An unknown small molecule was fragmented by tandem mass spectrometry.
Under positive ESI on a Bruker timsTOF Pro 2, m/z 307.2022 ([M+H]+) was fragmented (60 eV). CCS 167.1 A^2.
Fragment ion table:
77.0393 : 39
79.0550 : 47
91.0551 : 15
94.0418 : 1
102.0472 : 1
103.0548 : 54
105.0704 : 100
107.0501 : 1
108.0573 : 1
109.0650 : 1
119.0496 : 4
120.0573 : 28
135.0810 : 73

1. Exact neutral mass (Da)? 306.1943
2. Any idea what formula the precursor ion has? C17H27N2O3+
3. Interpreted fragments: 135.0810 C9H11O+, 105.0704 C8H9+, 103.0548 C8H7+
4. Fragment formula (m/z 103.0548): C8H7+
5. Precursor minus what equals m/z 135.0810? C8H16N2O2
6. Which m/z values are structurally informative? 91.0551 = benzyl/tropylium; 77.0393 = phenyl
7. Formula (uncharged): C17H26N2O3
8. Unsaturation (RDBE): 6
9. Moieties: carboxylic acid; methoxy; tertiary amine; benzene ring; piperidine
10. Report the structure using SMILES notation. C(Cc1ccc(OC)cc1)N1CCC(N(C)CC(=O)O)CC1
